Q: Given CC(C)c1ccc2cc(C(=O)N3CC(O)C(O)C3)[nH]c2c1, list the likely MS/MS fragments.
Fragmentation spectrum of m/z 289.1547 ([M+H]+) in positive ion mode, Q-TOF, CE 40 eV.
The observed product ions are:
186.0928 100
158.0970 35
158.0921 9
143.0745 55
143.0705 9
131.0866 20
131.0803 6
130.0514 80
115.0533 6
104.0724 15
91.0545 6
84.0448 5
68.0497 4
